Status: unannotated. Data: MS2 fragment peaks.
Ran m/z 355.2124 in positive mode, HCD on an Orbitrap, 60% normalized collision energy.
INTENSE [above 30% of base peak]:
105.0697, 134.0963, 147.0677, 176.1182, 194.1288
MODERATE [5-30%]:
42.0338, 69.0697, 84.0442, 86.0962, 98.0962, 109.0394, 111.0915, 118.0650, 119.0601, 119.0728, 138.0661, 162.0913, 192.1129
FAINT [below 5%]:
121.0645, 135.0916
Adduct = [M+H]+
Neutral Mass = 354.2056
Precursor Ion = C20H27N4O2+
Fragments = 194.1288 C10H16N3O+, 176.1182 C10H14N3+, 147.0677 C9H9NO+, 134.0963 C9H12N+, 105.0697 C8H9+
Formula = C20H26N4O2
Rdbe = 10
Groups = amide; benzene ring; piperidine; pyrimidine
Name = N-METHYL-2-[4-METHYL-6-OXO-2-(PIPERIDIN-1-YL)-1,6-DIHYDROPYRIMIDIN-1-YL]-N-(3-METHYLPHENYL)ACETAMIDE
Smiles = Cc1cccc(N(C)C(=O)Cn2c(N3CCCCC3)nc(C)cc2=O)c1
